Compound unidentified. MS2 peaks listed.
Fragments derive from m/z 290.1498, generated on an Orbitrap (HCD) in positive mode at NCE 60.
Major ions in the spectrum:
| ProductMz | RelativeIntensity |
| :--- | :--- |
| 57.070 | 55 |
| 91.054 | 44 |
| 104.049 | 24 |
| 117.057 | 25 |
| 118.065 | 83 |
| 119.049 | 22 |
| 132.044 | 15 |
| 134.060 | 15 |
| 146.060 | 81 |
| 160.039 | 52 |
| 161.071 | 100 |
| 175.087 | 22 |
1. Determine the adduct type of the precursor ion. [M+H]+
2. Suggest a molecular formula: C15H19N3O3
3. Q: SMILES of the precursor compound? Cc1ccc(C(N)=O)cc1N1C(=O)CN(CC(C)C)C1=O
